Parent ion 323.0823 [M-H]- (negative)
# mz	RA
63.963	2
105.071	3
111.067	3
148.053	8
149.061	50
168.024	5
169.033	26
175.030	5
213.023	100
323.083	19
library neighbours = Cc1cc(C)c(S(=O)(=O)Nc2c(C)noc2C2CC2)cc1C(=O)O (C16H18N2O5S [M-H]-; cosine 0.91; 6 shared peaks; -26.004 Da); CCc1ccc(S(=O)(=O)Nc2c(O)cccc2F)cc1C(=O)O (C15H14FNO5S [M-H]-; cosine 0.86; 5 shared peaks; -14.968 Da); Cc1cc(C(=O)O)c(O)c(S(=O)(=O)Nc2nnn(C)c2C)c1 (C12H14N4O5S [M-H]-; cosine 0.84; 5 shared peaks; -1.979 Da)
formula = C13H16N4O4S
precursor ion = C13H15N4O4S-
fragments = 213.023 C9H9O4S-, 169.033 C8H9O2S-, 149.061 C9H9O2-
smiles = Cc1cc(C)c(S(=O)(=O)Nc2nnn(C)c2C)cc1C(=O)O
instrument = Bruker timsTOF Pro 2
collision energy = 20/40/60 eV combined
ccs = 164.7
